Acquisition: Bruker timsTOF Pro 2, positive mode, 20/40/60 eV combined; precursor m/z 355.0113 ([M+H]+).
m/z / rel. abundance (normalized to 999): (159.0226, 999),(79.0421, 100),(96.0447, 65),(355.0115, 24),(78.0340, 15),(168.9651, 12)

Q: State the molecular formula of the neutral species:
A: C14H15BrN2O2S
Q: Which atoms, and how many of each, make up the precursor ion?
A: C14H16BrN2O2S+
Q: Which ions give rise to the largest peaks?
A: 79.0421 C5H5N+
Q: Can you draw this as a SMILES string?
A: CC(C)(NS(=O)(=O)c1cccnc1)c1ccc(Br)cc1
